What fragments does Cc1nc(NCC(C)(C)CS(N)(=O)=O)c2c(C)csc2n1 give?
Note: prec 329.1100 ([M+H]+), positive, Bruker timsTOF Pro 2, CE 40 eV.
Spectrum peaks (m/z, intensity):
152.0413:143 163.0335:117[C8H7N2S+] 164.0412:191[C8H8N2S+] 180.0599:347[C8H10N3S+] 192.0602:255[C9H10N3S+] 193.0676:999 234.1072:121[C12H16N3S+] 248.1226:74[C13H18N3S+] 264.1169:32 329.1112:509[C13H21N4O2S2+]
CCS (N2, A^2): 171.7
